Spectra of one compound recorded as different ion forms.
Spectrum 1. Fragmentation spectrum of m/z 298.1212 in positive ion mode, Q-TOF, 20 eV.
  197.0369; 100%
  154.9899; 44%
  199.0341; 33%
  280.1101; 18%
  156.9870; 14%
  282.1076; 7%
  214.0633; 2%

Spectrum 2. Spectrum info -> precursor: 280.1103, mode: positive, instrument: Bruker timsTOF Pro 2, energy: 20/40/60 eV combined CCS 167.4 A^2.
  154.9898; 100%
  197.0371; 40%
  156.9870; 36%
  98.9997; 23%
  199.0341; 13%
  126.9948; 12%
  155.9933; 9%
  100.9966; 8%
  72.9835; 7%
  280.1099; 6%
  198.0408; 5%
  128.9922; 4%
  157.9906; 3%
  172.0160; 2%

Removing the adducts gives 297.1139 from 298.1212 as [M+H]+, 297.1136 from 280.1103 as [M+H-H2O]+.
{"formula": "C15H20ClNO3", "fragments": "from the [M+H-H2O]+ precursor, 197.0371 C10H10ClO2+, 154.9898 C7H4ClO2+, 126.9948 C6H4ClO+, 98.9997 C5H4Cl+", "smiles": "CC(C)Oc1ccc(C(=O)NC2CC(C)(O)C2)c(Cl)c1"}
